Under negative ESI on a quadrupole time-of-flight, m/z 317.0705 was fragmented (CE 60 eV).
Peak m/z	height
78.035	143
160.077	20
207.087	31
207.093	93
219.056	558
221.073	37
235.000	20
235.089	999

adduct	[M-H]-
neutral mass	318.0771
precursor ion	C16H14ClN2O3-
fragments	235.089 C15H11N2O-, 219.056 C14H7N2O-, 207.093 C14H11N2-, 78.035 C5H4N-
formula	C16H15ClN2O3
rdbe	10
groups	carboxylic acid, amide, benzene ring, pyridine, aryl chloride
smiles	CC(C)(C(=O)O)c1ccc(NC(=O)c2ccncc2Cl)cc1
